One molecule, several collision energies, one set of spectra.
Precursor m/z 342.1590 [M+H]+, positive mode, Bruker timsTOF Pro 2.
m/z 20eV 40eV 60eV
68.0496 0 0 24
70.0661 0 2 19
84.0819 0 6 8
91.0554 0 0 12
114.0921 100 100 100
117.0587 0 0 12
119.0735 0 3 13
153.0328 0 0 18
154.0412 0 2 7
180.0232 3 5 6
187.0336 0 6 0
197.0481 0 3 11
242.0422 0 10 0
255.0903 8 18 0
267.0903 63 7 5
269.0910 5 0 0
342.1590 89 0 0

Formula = C16H24ClN3O3
Smiles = CC(CO)NC(=O)c1ccc(NCCN2CCOCC2)c(Cl)c1
